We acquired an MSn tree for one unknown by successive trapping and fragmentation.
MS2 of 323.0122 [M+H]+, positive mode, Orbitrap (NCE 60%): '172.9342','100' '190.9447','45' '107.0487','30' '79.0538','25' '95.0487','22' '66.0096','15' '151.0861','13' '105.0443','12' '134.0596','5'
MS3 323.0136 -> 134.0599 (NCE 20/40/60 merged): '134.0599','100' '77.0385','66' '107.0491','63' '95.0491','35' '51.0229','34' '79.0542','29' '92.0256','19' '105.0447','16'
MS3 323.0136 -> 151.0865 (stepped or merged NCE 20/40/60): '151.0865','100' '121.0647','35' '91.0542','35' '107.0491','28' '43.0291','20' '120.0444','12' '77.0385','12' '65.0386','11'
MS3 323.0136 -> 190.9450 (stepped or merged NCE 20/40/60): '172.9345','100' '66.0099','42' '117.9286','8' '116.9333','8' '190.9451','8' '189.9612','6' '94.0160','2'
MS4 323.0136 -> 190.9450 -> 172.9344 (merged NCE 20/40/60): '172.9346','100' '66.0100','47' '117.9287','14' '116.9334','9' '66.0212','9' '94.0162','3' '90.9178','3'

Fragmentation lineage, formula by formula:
C12H12BrN4O2+ -(C4H4BrN3O)-> C8H8NO+
C12H12BrN4O2+ -(C4HBrN2O)-> C8H11N2O+
1. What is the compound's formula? C12H11BrN4O2
2. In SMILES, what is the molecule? COc1ccccc1C=NNC(=O)c1[nH]ncc1Br
